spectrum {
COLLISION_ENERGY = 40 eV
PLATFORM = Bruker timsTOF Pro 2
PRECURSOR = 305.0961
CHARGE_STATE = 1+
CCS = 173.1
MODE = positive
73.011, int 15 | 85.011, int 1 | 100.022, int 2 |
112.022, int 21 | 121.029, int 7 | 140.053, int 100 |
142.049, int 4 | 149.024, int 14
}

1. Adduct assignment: [M+H]+
2. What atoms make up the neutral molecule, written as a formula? C15H16N2O3S
3. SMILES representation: c1cc(C(=O)O)cc(C(=O)NC(CC)c2ncc(C)s2)c1
